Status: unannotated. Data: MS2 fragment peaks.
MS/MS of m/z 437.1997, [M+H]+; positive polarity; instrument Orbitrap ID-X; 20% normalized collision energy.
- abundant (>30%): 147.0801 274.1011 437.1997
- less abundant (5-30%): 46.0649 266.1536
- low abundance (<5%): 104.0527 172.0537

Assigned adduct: [M+H]+. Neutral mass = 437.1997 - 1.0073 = 436.1924 Da.
Within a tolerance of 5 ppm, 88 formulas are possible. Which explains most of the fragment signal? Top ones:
C17H25FN10OS +1.5 ppm, 100%
C24H28N4O2S -2.0 ppm, 100%
C15H30FN8O2PS -2.3 ppm, 100%
Equal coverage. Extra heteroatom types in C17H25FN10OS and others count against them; C24H28N4O2S stands (-2.0 ppm, RDBE 13).
Assign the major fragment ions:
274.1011 C14H16N3OS+, loss of C10H13NO
266.1536 C18H20NO+, loss of C6H9N3OS
172.0537 C6H10N3OS+, loss of C18H19NO
147.0801 C10H11O+, loss of C14H18N4OS
Bond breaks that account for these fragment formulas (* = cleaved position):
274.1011 *C(Cc1ccccc1)c1nnc(N2CCSCC2)o1
266.1536 *C(Cc1ccccc1)NC(=O)c1ccc(C(C)C)cc1
172.0537 *c1nnc(N2CCSCC2)o1
147.0801 *C(=O)c1ccc(C(C)C)cc1
Result: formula C24H28N4O2S, SMILES CC(C)c1ccc(C(=O)NC(Cc2ccccc2)c2nnc(N3CCSCC3)o2)cc1
